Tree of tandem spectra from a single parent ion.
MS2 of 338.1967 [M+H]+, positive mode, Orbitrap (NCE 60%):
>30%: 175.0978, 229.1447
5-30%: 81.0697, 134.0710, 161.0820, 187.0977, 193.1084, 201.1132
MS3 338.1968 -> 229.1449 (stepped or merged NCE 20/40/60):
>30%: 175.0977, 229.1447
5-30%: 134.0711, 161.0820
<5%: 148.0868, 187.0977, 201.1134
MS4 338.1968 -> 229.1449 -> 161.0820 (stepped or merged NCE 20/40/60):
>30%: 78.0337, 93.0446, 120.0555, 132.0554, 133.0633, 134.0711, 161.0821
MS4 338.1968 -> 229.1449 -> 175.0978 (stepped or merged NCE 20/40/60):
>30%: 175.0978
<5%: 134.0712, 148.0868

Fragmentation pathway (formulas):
C19H24N5O+ -(C6H7NO)-> C13H17N4+ -(C5H8)-> C8H9N4+
C19H24N5O+ -(C6H7NO)-> C13H17N4+ -(C4H6)-> C9H11N4+
Write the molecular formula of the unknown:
C19H23N5O
Best-matching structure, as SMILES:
Cc1cccc(OCC2CCCN(c3nc4cccnc4n3C)C2)n1
